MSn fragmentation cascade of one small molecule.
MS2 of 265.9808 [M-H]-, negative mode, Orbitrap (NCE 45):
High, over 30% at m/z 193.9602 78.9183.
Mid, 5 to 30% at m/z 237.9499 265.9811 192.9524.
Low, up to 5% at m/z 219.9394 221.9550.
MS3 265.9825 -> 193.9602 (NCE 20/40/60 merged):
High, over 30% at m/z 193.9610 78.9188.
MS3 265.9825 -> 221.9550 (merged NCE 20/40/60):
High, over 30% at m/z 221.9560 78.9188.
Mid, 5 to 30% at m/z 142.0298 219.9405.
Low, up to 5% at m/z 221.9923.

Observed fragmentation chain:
C11H9BrNO2- -(C3H4O2)-> C8H5BrN-
C11H9BrNO2- -(C2H4O)-> C9H5BrNO-
Empirical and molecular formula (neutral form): C11H10BrNO2. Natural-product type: Alkaloids / Tryptophan alkaloids / Simple indole alkaloids. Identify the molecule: ethyl 6-bromo-1H-indole-3-carboxylate. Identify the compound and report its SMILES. CCOC(=O)c1c[nH]c2cc(Br)ccc12. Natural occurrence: Iotrochota purpurea.
